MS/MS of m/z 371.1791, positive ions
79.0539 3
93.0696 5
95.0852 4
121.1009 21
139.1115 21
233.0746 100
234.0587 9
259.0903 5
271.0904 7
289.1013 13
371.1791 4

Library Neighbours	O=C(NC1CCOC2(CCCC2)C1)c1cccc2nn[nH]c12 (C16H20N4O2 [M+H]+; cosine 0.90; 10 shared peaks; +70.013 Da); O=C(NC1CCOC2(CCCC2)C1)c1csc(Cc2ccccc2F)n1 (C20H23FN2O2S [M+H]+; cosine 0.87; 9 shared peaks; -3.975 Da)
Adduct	[M+H]+
Formula	C21H26N2O2S
Precursor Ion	C21H27N2O2S+
Fragments	289.1013 C15H17N2O2S+, 234.0587 C12H12NO2S+, 233.0746 C12H13N2OS+, 139.1115 C9H15O+, 121.1009 C9H13+
Smiles	Cc1ccc(Cc2nc(C(=O)NC3CCOC4(CCCC4)C3)cs2)cc1
Instrument	Orbitrap ID-X
Collision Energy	20% (normalized)
